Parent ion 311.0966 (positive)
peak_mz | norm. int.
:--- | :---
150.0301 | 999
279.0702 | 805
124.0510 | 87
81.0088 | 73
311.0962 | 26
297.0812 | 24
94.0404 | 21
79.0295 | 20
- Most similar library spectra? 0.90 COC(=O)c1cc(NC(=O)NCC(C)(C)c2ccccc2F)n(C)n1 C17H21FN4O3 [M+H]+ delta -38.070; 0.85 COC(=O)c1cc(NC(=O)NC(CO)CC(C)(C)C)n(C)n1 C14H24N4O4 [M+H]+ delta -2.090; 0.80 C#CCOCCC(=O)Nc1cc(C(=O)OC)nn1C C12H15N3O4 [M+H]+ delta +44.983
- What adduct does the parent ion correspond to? [M+H]+
- MolecularFormula: C10H13F3N4O4
- Can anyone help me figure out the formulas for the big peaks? 279.0702 C9H10F3N4O3+, 150.0301 C6H4N3O2+, 124.0510 C5H6N3O+, 81.0088 C3HN2O+
- Observed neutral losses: CH4O (methanol) to 279.0702
- Compound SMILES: COC(=O)c1cc(NC(=O)NCC(O)C(F)(F)F)n(C)n1
- Instrument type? Bruker timsTOF Pro 2
- CE: 20/40/60 eV combined
- CCS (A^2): 167.1
